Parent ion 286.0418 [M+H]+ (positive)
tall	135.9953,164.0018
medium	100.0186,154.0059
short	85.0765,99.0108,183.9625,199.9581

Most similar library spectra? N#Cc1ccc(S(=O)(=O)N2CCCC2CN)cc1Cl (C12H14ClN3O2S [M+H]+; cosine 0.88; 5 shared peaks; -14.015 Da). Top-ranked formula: C11H12ClN3O2S. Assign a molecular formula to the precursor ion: C11H13ClN3O2S+. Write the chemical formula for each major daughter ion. 199.9581 C7H3ClNO2S+; 135.9953 C7H3ClN+; 100.0186 C7H2N+. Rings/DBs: 7. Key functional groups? primary amine, nitrile, sulfonamide, benzene ring, pyrrolidine, aryl chloride. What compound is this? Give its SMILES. N#Cc1ccc(S(=O)(=O)N2CCC(N)C2)cc1Cl. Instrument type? Bruker timsTOF Pro 2. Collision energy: 40 eV. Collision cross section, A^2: 171.3.
